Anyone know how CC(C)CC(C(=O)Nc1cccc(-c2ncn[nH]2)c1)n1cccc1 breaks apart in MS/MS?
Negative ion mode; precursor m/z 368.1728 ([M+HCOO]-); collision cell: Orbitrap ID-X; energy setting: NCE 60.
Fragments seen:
- S (above 30% of base peak): 66.0343; 159.0667; 185.0459
- M (5-30%): 142.0403; 322.1663
- W (below 5%): 158.0590
